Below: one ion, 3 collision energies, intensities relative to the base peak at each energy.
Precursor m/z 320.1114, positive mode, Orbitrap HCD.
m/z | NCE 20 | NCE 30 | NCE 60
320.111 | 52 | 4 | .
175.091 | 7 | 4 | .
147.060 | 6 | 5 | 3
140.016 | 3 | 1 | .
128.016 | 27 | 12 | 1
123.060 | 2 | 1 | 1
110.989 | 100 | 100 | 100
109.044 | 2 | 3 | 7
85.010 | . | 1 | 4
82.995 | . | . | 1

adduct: [M+H]+
fragments: 128.016 C5H6NOS+; 110.989 C5H3OS+
formula: C17H18FNO2S
smiles: O=C(NCC1(c2ccc(F)cc2)CCOCC1)c1ccsc1
